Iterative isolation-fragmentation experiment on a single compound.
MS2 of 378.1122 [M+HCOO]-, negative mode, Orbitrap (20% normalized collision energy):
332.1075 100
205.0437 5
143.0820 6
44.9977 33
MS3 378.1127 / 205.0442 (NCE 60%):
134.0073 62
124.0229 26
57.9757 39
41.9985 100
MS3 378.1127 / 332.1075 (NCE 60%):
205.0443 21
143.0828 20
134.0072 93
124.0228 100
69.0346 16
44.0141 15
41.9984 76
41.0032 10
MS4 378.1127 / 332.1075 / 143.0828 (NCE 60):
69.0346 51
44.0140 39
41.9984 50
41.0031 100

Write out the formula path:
C17H20N3O5S-, minus C7H11NO4 gives C10H9N2OS-
C17H20N3O5S-, minus CH2O2 gives C16H18N3O3S-, minus C10H7NOS gives C6H11N2O2-
{"formula": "C16H19N3O3S", "name": "1-[3-(1,3-benzothiazol-2-yl)propanoyl]-4-hydroxypiperidine-4-carboxamide", "smiles": "NC(=O)C1(O)CCN(C(=O)CCc2nc3ccccc3s2)CC1"}
